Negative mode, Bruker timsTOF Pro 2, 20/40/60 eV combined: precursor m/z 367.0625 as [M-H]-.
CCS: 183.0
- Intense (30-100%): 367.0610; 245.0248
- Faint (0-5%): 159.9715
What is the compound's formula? C17H18Cl2N2O3. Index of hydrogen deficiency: 9. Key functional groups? amide, benzene ring, furan, aryl chloride. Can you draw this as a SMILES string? CCN(CC(=O)Nc1c(Cl)cccc1Cl)C(=O)CCc1ccco1.
